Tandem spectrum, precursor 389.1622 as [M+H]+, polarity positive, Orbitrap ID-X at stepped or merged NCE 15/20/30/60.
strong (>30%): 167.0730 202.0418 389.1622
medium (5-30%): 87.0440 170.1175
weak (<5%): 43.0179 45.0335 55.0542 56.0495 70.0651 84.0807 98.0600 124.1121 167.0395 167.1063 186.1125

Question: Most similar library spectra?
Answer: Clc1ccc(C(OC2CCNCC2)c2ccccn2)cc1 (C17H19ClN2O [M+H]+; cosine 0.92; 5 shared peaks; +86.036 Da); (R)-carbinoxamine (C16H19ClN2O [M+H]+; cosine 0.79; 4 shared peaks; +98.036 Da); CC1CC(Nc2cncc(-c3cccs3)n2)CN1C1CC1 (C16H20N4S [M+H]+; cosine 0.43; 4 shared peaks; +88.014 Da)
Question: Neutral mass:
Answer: 388.1554
Question: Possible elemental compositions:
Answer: C12H21FN10O2S (-1.1 ppm), C21H25ClN2O3 (-1.2 ppm), C19H29FO3S2 (+1.8 ppm), C14H31Cl2N4O2P (-3.2 ppm), C21H28Cl2F2 (+3.4 ppm); 55 CHNOPSFCl formulas within 5 ppm
Question: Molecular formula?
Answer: C21H25ClN2O3
Question: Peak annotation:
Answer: 202.0418 C12H9ClN+, 170.1175 C9H16NO2+, 167.0730 C12H9N+, 124.1121 C8H14N+, 87.0440 C4H7O2+
Question: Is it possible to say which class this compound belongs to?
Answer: Benzenoids > Benzene and substituted derivatives > Benzylethers
Question: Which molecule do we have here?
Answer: Bepotastine
Question: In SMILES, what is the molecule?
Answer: O=C(O)CCCN1CCC(OC(c2ccc(Cl)cc2)c2ccccn2)CC1
